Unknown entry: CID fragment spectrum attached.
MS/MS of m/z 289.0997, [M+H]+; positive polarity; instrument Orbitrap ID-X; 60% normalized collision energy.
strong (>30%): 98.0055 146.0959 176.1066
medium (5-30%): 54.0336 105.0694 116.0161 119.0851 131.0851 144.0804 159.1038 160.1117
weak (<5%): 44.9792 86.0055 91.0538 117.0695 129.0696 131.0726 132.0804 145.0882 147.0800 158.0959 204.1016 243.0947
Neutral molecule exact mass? 288.0932. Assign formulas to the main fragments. 176.1066 C11H14NO+, 146.0959 C10H12N+, 98.0055 C4H4NS+. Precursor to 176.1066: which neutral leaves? C4H3NOS. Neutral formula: C15H16N2O2S. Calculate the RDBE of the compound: 9. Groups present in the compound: carboxylic acid, tertiary amine, benzene ring, thiazole. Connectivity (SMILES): Cc1cccc2c1CCN(Cc1nccs1)C2C(=O)O.
